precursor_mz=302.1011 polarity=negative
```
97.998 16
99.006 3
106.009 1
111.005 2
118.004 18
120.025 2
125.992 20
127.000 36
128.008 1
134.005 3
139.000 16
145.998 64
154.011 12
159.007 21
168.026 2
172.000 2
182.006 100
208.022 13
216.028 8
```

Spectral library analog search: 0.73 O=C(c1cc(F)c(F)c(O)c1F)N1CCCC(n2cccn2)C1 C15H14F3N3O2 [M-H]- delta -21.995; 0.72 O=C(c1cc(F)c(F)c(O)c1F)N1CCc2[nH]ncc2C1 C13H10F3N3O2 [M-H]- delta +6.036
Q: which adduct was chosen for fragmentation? [M-H]-
Q: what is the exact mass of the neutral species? 303.1082
Formula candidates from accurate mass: C14H16F3NO3 (+0.5 ppm), C10H18N5O4P (-4.2 ppm), C17H15F2NO2 (+4.3 ppm), C8H19ClFN5O4 (-8.5 ppm); 40 CHNOPSFCl formulas within 10 ppm
Determine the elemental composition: C14H16F3NO3
Which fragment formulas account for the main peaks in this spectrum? 182.006 C8H2F2NO2-; 159.007 C7H2F3O-; 145.998 C6HF3O-; 127.000 C6HF2O-; 118.004 C5HF3-
DBE: 6
Deduced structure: CN(CC1CCCCO1)C(=O)c1cc(F)c(F)c(O)c1F
MS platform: Bruker timsTOF Pro 2
CE: 60 eV
CCS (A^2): 168.6
